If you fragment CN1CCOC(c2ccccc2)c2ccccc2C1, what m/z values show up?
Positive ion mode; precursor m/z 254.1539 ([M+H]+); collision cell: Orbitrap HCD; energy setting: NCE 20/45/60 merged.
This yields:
strong (>30%): m/z 165.0700 [C13H9+],166.0778 [C13H10+],179.0857 [C14H11+],181.1013 [C14H13+],254.1541 [C17H20NO+]
medium (5-30%): m/z 153.0699 [C12H9+],178.0780 [C14H10+]
weak (<5%): m/z 45.0334 [C2H5O+],74.0600 [C3H8NO+],91.0540 [C7H7+],132.0807 [C9H10N+],141.0699 [C11H9+]
